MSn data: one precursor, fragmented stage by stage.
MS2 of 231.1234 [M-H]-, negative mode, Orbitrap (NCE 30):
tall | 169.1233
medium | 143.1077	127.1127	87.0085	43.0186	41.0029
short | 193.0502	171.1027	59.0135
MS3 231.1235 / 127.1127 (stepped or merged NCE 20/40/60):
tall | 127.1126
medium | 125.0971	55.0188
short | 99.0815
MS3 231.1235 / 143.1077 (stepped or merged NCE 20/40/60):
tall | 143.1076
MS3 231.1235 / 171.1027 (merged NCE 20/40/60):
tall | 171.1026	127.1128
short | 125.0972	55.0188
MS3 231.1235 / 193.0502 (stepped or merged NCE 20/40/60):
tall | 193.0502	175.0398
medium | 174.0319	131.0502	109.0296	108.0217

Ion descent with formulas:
C11H19O5-, minus C3H4O4 gives C8H15O-
C11H19O5-, minus C3H4O3 gives C8H15O2-
C11H19O5-, minus C2H4O2 gives C9H15O3-
C11H19O5-, minus CH10O gives C10H9O4-
formula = C11H20O5
class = Organic acids and derivatives > Hydroxy acids and derivatives > Medium-chain hydroxy acids and derivatives
smiles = CCCCCCC(C(=O)O)C(O)CC(=O)O
